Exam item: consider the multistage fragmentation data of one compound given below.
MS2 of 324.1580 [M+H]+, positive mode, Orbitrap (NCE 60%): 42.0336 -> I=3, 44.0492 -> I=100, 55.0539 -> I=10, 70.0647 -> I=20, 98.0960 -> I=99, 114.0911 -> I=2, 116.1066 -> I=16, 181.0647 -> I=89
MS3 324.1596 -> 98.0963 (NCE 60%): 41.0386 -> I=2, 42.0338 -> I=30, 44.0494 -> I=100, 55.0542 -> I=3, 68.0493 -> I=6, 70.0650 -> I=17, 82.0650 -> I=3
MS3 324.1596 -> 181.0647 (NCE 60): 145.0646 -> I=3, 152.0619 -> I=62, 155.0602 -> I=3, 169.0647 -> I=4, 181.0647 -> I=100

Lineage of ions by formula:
C20H22NO3+ -(C14H10O3)-> C6H12N+
C20H22NO3+ -(C7H13NO2)-> C13H9O+
FORMULA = C20H21NO3
SMILES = CN1CCC(OC(=O)C2c3ccccc3Oc3ccccc32)CC1
